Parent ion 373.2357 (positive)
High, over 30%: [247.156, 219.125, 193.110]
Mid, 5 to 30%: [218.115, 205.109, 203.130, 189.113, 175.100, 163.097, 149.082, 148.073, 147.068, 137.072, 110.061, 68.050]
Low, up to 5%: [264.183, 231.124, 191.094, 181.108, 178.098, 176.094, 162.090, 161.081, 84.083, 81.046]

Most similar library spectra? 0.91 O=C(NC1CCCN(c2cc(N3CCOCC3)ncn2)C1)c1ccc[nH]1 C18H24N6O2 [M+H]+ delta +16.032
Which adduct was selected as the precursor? [M+H]+
Suggest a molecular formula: C19H28N6O2
Degree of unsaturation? 9
What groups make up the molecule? secondary amine, piperidine, morpholine, pyrimidine
In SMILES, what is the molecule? C(NC1CCCN(c2cc(N3CCOCC3)ncn2)C1)c1c(C)noc1C
Which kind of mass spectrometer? Bruker timsTOF Pro 2
Which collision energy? 60 eV
Collision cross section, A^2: 190.8
